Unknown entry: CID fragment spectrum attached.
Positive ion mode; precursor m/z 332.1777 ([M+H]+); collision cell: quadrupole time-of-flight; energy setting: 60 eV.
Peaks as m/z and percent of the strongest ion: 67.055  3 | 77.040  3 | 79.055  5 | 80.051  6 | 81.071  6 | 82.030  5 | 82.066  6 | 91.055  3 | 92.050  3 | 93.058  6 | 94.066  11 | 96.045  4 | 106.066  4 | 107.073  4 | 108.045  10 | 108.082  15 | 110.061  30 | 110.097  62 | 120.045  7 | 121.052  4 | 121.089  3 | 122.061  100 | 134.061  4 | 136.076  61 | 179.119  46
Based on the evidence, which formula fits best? C18H22FN3O2. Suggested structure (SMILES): Cc1ccc(NC(=O)C(C)N2CCC(c3ncco3)CC2)cc1F.
